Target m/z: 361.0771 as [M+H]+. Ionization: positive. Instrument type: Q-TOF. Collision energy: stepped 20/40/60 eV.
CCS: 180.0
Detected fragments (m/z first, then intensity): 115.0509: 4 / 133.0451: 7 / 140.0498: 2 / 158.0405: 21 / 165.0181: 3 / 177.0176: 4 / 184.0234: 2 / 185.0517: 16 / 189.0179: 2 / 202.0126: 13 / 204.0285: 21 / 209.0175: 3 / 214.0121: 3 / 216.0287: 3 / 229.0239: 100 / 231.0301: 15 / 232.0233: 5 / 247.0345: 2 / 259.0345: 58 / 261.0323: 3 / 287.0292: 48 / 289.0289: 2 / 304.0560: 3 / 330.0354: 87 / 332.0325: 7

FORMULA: C16H13FN4O3S
SMILES: C(=O)(NC)NC(=O)COc1ncnc2scc(-c3ccc(F)cc3)c12
